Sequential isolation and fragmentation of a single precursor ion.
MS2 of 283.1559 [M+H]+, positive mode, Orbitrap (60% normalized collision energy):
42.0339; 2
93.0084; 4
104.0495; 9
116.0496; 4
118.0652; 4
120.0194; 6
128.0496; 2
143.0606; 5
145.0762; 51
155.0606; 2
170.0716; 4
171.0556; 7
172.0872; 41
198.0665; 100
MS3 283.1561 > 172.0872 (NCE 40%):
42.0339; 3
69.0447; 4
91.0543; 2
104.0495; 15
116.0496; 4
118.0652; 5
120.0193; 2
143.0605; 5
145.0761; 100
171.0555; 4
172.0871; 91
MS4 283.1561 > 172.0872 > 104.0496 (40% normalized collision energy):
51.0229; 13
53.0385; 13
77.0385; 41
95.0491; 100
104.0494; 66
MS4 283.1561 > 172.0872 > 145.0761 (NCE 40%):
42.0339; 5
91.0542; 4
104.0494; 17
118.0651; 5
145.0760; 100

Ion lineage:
C16H19N4O+ -(C6H9NO)-> C10H10N3+ -(CHN)-> C9H9N2+
{"formula": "C16H18N4O", "smiles": "CC1(NC(=O)Nc2cnc(-c3ccccc3)nc2)CCC1"}
